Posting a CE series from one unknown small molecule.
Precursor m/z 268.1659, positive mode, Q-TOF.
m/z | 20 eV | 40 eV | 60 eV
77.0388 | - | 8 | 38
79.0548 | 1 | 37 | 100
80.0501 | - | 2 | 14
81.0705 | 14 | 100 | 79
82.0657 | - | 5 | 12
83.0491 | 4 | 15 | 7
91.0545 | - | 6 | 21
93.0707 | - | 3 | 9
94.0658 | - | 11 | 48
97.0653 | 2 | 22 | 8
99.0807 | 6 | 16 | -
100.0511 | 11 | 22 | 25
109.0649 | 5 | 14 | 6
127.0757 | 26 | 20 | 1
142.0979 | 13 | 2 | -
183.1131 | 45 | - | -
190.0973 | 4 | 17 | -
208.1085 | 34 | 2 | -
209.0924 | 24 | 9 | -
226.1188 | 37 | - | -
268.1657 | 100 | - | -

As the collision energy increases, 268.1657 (C13H22N3O3+) gives way to 79.0548 (C6H7+) as the dominant ion.
1. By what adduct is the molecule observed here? [M+H]+
2. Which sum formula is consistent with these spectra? C13H21N3O3
3. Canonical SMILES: CC(C)NC(=O)Cc1noc(C2CCCOCC2)n1
